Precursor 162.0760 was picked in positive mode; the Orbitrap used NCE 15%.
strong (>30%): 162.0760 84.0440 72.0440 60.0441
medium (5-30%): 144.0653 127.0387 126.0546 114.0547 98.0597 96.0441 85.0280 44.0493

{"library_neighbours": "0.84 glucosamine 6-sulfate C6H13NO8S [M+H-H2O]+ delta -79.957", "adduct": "[M+H-H2O]+", "candidate_formulas": "C6H13NO5 (-0.5 ppm)", "formula": "C6H13NO5", "groups": "aldehyde, alcohol, primary amine", "name": "(2R,3R,4S,5R)-2-amino-3,4,5,6-tetrahydroxyhexanal", "smiles": "NC(C=O)C(O)C(O)C(O)CO", "reported_from": "Escherichia coli"}
